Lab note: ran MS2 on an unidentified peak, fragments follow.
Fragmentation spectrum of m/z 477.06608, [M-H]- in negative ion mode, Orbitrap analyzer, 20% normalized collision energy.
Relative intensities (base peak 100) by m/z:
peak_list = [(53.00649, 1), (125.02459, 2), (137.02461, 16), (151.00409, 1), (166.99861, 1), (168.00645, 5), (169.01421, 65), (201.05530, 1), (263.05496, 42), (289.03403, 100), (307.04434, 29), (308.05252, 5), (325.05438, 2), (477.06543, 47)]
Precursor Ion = C21H17O13-
Fragments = 289.03403 C14H9O7-; 263.05496 C13H11O6-; 169.01421 C7H5O5-
Diagnostic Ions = 169.01421 = gallate
Formula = C21H18O13
Class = Benzene and substituted derivatives / Benzoic acids and derivatives
Name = 3,5-Di-O-galloylshikimic acid
Smiles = O=C(O)C1=CC(OC(=O)c2cc(O)c(O)c(O)c2)C(O)C(OC(=O)c2cc(O)c(O)c(O)c2)C1
Reported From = Castanopsis sieboldii, Castanopsis cuspidata
